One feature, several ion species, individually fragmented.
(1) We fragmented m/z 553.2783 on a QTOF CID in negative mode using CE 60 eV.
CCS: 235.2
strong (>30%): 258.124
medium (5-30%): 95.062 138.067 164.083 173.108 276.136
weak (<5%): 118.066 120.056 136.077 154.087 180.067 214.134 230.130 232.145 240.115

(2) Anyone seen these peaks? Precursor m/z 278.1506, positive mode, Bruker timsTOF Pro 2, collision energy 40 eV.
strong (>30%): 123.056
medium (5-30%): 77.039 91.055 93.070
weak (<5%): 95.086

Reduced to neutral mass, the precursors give 277.1428 from 553.2783 as [2M-H]-; 277.1433 from 278.1506 as [M+H]+.
Empirical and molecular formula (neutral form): C14H19N3O3. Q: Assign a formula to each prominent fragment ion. from the [M+H]+ precursor, 123.056 C6H7N2O+, 93.070 C7H9+, 91.055 C7H7+, 77.039 C6H5+. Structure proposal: Cc1n[nH]c(C(=O)NC2CC3CC(C(=O)O)CC32)c1C. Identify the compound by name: rac-(1R,5R,6S)-6-(3,4-dimethyl-1H-pyrazole-5-amido)bicyclo[3.2.0]heptane-3-carboxylic acid.
